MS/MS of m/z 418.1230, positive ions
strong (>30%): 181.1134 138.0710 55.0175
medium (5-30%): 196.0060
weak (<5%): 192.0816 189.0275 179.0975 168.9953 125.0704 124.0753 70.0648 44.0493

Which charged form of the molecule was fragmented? [M+H]+
Candidate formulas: C20H20FN3O4S (-0.3 ppm), C16H25ClN5O2PS (+0.5 ppm), C14H23Cl2F2N5O3 (+2.7 ppm); 103 CHNOPSFCl formulas within 5 ppm
Empirical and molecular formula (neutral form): C20H20FN3O4S
Interpret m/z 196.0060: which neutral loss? C12H15FN2O
functional_groups: amide, lactam, aniline nitrogen, sulfonamide, benzene ring, piperazine, aryl fluoride
Proposed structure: O=C(CCN1C(=O)c2ccccc2S1(=O)=O)N1CCN(c2ccccc2F)CC1
Instrument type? Orbitrap ID-X
Energy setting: NCE 60%
